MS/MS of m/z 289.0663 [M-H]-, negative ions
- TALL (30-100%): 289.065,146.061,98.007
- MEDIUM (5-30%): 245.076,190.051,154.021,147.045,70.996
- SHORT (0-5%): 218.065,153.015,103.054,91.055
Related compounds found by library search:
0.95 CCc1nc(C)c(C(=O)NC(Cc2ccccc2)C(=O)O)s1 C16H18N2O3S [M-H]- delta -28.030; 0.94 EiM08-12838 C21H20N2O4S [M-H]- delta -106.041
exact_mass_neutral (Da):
290.0725
Predicted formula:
C14H14N2O3S
Formula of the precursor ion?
C14H13N2O3S-
MS2 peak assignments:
245.076 C13H13N2OS-, 190.051 C10H8NO3-, 154.021 C6H6N2OS-, 147.045 C9H7O2-, 146.061 C9H8NO-, 98.007 C4H4NS-, 91.055 C7H7-
Inferred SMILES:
Cc1ncsc1C(=O)NC(Cc1ccccc1)C(=O)O
Known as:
(2S)-2-[(4-methyl-1,3-thiazol-5-yl)formamido]-3-phenylpropanoic acid
MS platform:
Bruker timsTOF Pro 2
Which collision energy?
20 eV
